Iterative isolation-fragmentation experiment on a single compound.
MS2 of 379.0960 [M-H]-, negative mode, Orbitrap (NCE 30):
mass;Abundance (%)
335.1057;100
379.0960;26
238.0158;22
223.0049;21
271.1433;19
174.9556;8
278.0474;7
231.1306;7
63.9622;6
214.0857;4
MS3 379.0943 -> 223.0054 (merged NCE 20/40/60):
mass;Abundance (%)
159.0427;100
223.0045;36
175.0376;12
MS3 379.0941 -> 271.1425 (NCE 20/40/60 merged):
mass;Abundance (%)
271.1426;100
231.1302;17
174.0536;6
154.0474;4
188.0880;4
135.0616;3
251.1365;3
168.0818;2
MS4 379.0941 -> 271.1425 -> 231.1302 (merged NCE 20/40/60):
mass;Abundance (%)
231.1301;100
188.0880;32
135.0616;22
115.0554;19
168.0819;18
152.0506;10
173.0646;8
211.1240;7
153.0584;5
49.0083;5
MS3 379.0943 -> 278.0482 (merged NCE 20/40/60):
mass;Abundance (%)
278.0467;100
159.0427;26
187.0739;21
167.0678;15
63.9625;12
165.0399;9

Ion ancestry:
C15H18F3N2O4S- -(C7H12N2O2)-> C8H6F3O2S-
C15H18F3N2O4S- -(C2H6F3N)-> C13H12NO4S-
- Which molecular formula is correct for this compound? C15H19F3N2O4S
- Candidate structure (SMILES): Cc1cc(C(F)(F)F)ccc1S(=O)(=O)NC1CCN(CC(=O)O)CC1
